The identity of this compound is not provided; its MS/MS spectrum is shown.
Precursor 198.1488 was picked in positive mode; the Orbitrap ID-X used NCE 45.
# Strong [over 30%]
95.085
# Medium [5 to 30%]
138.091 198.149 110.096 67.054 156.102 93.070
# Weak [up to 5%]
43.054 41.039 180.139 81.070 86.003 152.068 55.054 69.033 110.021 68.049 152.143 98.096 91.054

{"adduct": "[M+H]+", "neutral_mass": "197.1416", "precursor_ion": "C11H20NO2+", "fragments": "156.102 C8H14NO2+, 138.091 C8H12NO+, 110.096 C7H12N+, 95.085 C7H11+, 93.070 C7H9+, 67.054 C5H7+, 43.054 C3H7+", "neutral_losses": "C3H6 (propene) to 156.102, C4H8O2 (C4H8O2) to 110.096", "formula": "C11H19NO2", "rdbe": "3", "groups": "carboxylic acid, tertiary amine, piperidine, pyrrolidine", "smiles": "CC(C)N1C2CCC1CC(C(=O)O)C2"}
